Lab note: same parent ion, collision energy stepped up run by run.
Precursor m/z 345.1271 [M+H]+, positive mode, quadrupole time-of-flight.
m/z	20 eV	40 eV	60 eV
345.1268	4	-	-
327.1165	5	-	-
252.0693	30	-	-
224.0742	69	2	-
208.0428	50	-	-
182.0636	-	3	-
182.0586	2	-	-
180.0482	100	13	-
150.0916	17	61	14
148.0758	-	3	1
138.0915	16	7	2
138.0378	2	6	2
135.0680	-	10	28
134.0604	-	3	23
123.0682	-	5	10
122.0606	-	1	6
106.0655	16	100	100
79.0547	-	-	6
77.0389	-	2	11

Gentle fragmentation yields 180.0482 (C9H10NOS+) as the main ion, while stronger fragmentation makes 106.0655 (C7H8N+) the main ion.
{"fragments": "252.0693 C12H14NO3S+; 224.0742 C11H14NO2S+; 208.0428 C10H10NO2S+; 180.0482 C9H10NOS+; 150.0916 C9H12NO+; 138.0915 C8H12NO+; 135.0680 C8H9NO+; 134.0604 C8H8NO+", "formula": "C18H20N2O3S", "smiles": "COc1ccc(C)cc1NC(=O)CSCC(=O)Nc1ccccc1", "name": "N-(2-methoxy-5-methylphenyl)-2-{[(phenylcarbamoyl)methyl]sulfanyl}acetamide"}
